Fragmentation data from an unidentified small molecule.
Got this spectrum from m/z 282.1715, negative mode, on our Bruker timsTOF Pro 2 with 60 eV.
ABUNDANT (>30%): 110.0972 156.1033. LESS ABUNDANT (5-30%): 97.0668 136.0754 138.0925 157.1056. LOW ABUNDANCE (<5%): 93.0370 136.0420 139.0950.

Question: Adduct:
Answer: [M-H]-
Question: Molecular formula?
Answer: C15H25NO4
Question: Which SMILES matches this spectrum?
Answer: O=C(O)CCC1CCCCN1C(=O)CC1CCCCO1
